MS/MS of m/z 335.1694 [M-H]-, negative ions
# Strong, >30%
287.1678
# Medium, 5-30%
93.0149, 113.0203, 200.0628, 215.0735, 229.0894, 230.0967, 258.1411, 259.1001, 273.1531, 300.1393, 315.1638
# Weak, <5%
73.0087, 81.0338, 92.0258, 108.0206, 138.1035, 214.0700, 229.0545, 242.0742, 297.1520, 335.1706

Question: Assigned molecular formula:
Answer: C17H22F2N4O
Question: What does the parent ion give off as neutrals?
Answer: FH (hydrogen fluoride) to 315.1638
Question: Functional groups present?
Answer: urea; benzene ring; pyrazole; aryl fluoride
Question: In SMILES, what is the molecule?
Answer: c1(F)ccc(F)cc1C(C)N(C)C(=O)Nc1cnn(C(C)(C)C)c1
Question: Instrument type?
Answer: Bruker timsTOF Pro 2
Question: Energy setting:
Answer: stepped 20/40/60 eV
Question: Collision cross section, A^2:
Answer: 188.2
